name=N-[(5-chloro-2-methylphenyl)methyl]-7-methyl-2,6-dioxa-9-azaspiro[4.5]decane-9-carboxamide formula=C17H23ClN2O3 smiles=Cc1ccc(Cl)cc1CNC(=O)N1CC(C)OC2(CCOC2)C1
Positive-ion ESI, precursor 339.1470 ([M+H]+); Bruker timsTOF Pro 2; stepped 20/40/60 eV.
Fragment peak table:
70.066 | 3
77.040 | 4
83.050 | 29
88.077 | 31
98.061 | 2
103.055 | 9
110.097 | 3
112.113 | 2
139.032 | 55
140.108 | 7
156.103 | 2
158.118 | 100
184.098 | 6
199.108 | 3
339.148 | 55
Collision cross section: 181.1
